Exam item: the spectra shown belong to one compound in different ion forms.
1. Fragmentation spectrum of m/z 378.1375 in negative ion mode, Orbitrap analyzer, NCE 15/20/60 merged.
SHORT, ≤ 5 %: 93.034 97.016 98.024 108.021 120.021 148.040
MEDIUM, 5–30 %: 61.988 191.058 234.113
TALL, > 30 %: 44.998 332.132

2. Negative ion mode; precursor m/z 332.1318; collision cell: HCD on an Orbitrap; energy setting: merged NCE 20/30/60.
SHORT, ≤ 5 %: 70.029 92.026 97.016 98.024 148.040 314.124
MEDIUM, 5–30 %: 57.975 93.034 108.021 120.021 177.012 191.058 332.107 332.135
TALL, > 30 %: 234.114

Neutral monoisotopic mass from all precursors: 333.1393 from 378.1375 as [M+HCOO]-, 333.1391 from 332.1318 as [M-H]-.
Q: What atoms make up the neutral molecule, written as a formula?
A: C18H23NO3S
Q: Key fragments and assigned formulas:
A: from the [M-H]- precursor, 234.114 C13H16NO3-; 191.058 C10H9NO3-; 120.021 C7H4O2-; 93.034 C6H5O-; 92.026 C6H4O-
Q: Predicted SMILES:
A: CC(C)Oc1ccc(C(=O)NCC(C)(O)Cc2ccsc2)cc1
